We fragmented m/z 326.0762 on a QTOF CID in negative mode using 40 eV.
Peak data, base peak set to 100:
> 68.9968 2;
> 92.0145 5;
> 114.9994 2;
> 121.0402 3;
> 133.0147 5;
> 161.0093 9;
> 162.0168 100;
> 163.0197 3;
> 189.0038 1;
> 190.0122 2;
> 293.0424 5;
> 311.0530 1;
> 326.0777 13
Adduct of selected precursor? [M-H]-
Which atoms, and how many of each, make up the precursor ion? C14H11F3N3O3-
Going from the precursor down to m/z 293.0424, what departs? CH5O
Formula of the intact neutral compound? C14H12F3N3O3
Functional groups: amide; methoxy; pyridine; trifluoromethyl
Molecular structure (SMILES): COc1ncccc1CNC(=O)c1ccc(C(F)(F)F)[nH]c1=O
Give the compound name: N-[(2-methoxypyridin-3-yl)methyl]-2-oxo-6-(trifluoromethyl)-1,2-dihydropyridine-3-carboxamide
